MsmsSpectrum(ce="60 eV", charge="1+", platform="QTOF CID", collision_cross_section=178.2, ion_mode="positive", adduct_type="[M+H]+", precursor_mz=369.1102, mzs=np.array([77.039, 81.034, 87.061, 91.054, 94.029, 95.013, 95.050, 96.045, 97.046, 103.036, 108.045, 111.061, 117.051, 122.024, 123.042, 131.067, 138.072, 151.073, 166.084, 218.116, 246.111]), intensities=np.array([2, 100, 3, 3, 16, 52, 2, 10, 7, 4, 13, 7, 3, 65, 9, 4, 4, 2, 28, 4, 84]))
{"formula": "C14H19F3N2O4S", "smiles": "CS(=O)(=O)NCc1ccc(C(=O)N2CCC(CC(F)(F)F)CC2)o1", "name": "N-({5-[4-(2,2,2-trifluoroethyl)piperidine-1-carbonyl]furan-2-yl}methyl)methanesulfonamide"}
